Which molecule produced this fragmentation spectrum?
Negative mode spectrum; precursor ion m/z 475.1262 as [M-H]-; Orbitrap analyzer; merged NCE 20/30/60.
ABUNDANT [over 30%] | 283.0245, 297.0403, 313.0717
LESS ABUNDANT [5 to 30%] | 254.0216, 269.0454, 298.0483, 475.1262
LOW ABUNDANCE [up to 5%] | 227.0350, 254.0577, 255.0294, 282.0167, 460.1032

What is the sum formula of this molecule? C23H24O11. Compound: linaroside. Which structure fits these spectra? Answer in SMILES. C1(O)C(Oc2cc3oc(-c4ccc(OC)cc4)cc(=O)c3c(O)c2OC)OC(CO)C(O)C1O. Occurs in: Linaria sessilis, Linaria kokanica, Lantana camara and others.
